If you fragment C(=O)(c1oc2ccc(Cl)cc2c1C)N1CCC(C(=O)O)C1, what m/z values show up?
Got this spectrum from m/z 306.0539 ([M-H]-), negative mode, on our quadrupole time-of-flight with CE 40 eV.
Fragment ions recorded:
101.039 (202) C8H5-
129.035 (89) C9H5O-
137.016 (904) C8H6Cl-
165.011 (1000) C9H6ClO-
CCS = 186.8
